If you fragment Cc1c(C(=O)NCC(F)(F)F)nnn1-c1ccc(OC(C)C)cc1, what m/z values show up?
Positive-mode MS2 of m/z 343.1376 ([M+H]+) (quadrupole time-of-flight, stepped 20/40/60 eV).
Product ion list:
mz;int;Annotation
91.0556;0.09;
117.0583;0.07;
118.0662;0.11;
119.0503;0.05;
128.0503;0.02;
133.0536;0.03;
134.0607;0.05;
146.0611;0.30;
148.0766;0.04;
174.0557;1.00;
176.1077;0.04;
244.1089;0.16;C13H14N3O2+
343.1389;0.12;C15H18F3N4O2+
